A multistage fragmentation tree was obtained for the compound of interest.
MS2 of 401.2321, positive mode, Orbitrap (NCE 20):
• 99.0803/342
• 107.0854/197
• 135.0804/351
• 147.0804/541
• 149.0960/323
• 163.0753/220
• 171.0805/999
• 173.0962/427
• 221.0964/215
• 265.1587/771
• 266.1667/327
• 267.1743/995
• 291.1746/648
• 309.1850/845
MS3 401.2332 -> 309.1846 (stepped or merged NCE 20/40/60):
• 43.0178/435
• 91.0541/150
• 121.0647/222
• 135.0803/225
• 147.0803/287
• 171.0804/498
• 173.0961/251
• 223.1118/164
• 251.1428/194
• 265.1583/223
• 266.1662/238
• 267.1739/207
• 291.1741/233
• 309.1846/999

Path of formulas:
C24H33O5+ -(C3H8O3)-> C21H25O2+
Precursor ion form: [M+H]+
What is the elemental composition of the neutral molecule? C24H32O5
Propose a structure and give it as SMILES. CCC(=O)OC1(C(C)=O)CCC2C3CCC4=CC(=O)C=CC4(C)C3C(O)CC21C
Name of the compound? deprodone propionate
